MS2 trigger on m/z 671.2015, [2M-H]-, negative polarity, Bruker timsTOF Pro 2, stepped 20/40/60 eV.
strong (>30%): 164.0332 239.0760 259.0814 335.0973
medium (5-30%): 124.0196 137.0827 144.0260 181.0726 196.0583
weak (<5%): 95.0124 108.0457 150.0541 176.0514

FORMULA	C12H15F3N4O4
SMILES	COC(CC(=O)N1Cc2nnc(C)n2CC1C(=O)O)C(F)(F)F
